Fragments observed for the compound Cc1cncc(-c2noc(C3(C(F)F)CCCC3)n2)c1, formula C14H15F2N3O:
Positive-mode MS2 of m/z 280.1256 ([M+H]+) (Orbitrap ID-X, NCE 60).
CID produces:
[53.0383,0.028] C4H5+
[65.0383,0.022] C5H5+
[79.0539,0.025] C6H7+
[80.0491,0.025] C5H6N+
[93.0570,0.042] C6H7N+
[119.0601,0.412] C7H7N2+
[134.0710,0.046] C7H8N3+
[135.0550,1.000] C7H7N2O+
[201.0896,0.085] C11H11N3O+
[228.1133,0.036] C13H14N3O+
[280.1261,0.040] C14H16F2N3O+
